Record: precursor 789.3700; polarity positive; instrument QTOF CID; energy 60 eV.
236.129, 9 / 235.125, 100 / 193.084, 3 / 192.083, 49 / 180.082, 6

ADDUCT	[2M+H]+
FORMULA	C22H23FN4O2
FRAGMENTS	180.082 C10H11FNO+
GROUPS	amide; tertiary amine; benzene ring; pyrimidine; aryl fluoride
SMILES	O=C(c1ccc(F)cc1)N1CCCN(CCc2nc3ccccc3c(=O)[nH]2)CC1
NAME	2-{2-[4-(4-fluorobenzoyl)-1,4-diazepan-1-yl]ethyl}-3,4-dihydroquinazolin-4-one
